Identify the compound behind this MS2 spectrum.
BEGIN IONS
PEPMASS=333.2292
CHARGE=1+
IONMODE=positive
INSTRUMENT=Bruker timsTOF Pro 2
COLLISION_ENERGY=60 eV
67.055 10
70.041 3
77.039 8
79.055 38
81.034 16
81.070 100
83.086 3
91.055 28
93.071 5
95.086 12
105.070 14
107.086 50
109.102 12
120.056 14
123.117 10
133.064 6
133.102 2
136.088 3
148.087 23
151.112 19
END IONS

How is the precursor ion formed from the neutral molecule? [M+H]+
Monoisotopic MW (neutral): 332.2212
m/z 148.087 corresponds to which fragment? C8H10N3+
Which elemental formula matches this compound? C18H28N4O2
Enter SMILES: c1nnc(C2CC(O)C(CNC(=O)C=C3CCC(C)(C)CC3)C2)[nH]1
